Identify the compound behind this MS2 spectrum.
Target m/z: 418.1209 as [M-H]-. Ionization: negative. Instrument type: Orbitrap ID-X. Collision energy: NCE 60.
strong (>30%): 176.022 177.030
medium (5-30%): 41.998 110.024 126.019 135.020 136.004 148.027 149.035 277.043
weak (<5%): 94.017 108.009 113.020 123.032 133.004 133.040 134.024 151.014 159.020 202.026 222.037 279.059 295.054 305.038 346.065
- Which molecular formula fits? C20H19F2N3O5
- Predicted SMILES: CC1CCOC2Cn3cc(C(=O)NCc4ccc(F)cc4F)c(=O)c(O)c3C(=O)N12
- Chemical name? Dolutegravir
